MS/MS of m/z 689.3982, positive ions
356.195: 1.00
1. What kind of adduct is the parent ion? [2M+Na]+
2. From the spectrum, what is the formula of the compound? C18H27N3O3
3. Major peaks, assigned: 356.195 C18H27N3NaO3+
4. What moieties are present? urea, pyridine, piperidine
5. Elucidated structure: C1CC(OCC)CCN1C(=O)NCc1ccnc(OCC2CC2)c1
6. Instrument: Bruker timsTOF Pro 2
7. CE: stepped 20/40/60 eV
8. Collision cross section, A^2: 268.5
